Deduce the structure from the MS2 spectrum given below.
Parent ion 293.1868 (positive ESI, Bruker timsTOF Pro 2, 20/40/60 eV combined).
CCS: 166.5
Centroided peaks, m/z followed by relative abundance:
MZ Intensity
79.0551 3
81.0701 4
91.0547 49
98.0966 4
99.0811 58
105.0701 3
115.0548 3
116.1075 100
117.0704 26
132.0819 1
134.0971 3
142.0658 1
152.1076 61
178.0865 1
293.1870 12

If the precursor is [M+H]+, then M = 293.1868 - 1.0073 = 292.1795 Da.
14 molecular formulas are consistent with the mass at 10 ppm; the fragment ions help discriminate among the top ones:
C9H24N8OS +0.5 ppm, 72%
C16H24N2O3 +2.8 ppm, 98%
C10H25N6O2P +6.4 ppm, 73%
C9H21FN8O2 +8.1 ppm, 72%
C11H22F2N6O -9.6 ppm, 72%
C16H24N2O3 explains the most fragment signal, so it is taken as the formula (+2.8 ppm, 6 rings plus double bonds).
Fragment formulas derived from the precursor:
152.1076 C9H14NO+, loss of C7H11NO2
117.0704 C9H9+, loss of C7H16N2O3
116.1075 C6H14NO+, loss of C10H11NO2
115.0548 C9H7+, loss of C7H18N2O3
99.0811 C6H11O+, loss of C10H14N2O2
98.0966 C6H12N+, loss of C10H13NO3
91.0547 C7H7+, loss of C9H18N2O3; benzyl/tropylium
81.0701 C6H9+, loss of C10H16N2O3
Parts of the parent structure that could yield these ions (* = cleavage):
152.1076 *NC(CO)Cc1ccccc1
117.0704 *CC(*)Cc1ccccc1
116.1075 *NC(C)C1CCCO1
115.0548 *CC(*)Cc1ccccc1
Conclusion: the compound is CC(NC(=O)NC(CO)Cc1ccccc1)C1CCCO1, formula C16H24N2O3.
